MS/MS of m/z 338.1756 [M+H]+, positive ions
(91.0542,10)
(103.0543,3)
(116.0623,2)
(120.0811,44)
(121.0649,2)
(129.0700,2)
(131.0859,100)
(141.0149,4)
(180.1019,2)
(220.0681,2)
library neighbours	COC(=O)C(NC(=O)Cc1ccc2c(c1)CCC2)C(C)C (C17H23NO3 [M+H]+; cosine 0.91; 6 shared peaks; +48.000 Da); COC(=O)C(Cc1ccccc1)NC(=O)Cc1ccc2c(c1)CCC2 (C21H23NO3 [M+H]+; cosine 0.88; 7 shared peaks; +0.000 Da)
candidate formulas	C21H23NO3 (+1.6 ppm), C13H24F5NO3 (+2.0 ppm), C9H23F4N7S (+3.4 ppm), C11H24FN7O2S (-3.9 ppm); 35 CHNOPSFCl formulas within 10 ppm
formula	C21H23NO3
fragments	131.0859 C10H11+, 120.0811 C8H10N+, 91.0542 C7H7+
diagnostic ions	120.0811 = phenylalanine immonium, 91.0542 = benzyl/tropylium
rdbe	11
groups	ester, amide, methoxy, benzene ring
smiles	COC(=O)C(Cc1ccccc1)NC(=O)C1CCCc2ccccc21
instrument	Bruker timsTOF Pro 2
collision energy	40 eV
ccs	173.5
